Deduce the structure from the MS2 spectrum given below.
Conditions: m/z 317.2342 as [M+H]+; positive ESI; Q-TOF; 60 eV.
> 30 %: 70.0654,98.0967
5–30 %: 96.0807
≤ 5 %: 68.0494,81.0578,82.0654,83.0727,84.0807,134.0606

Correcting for [M+H]+, the parent compound comes out at 317.2342 - 1.0073 = 316.2269 Da.
For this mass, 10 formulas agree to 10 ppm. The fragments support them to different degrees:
C15H29FN4O2 -1.7 ppm, 99%
C18H28N4O +1.9 ppm, 100%
C16H33N2O2P -3.3 ppm, 99%
C17H33ClN2O -3.9 ppm, 99%
C11H25FN10 +6.8 ppm, 99%
Fragment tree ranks C18H28N4O first (+1.9 ppm, RDBE 7).
Sub-formulas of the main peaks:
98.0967 C6H12N+, loss of C12H17N3O
96.0807 C6H10N+, loss of C12H19N3O
84.0807 C5H10N+, loss of C13H19N3O; tetrahydropyridinium (piperidine type)
83.0727 C5H9N+, loss of C13H20N3O
70.0654 C4H8N+, loss of C14H21N3O
68.0494 C4H6N+, loss of C14H23N3O
We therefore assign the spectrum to CN1CCCC(N2CCN(Cc3cccc(C(N)=O)c3)CC2)C1, a compound of formula C18H28N4O.
